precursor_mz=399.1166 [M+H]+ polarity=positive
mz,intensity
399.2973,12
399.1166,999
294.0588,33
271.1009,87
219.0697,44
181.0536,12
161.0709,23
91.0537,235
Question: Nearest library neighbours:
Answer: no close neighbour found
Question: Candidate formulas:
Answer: C17H18N8S2 (-0.7 ppm), C15H25Cl2FN4OS (-4.3 ppm), C12H26F3N2O3PS2 (+4.7 ppm); 94 CHNOPSFCl formulas within 5 ppm
Question: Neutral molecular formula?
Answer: C17H18N8S2
Question: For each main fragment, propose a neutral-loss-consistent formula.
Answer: 294.0588 C10H12N7S2+, 219.0697 C10H11N4S+, 91.0537 C7H7+
Question: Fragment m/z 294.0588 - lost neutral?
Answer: C7H7N
Question: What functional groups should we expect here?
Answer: thioether; benzene ring; pyrimidine
Question: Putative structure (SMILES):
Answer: Cc1cc(C)n2nc(SCc3nnc(SCc4ccccc4)n3N)nc2n1
Question: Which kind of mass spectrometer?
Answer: Orbitrap ID-X
Question: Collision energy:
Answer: NCE 20%
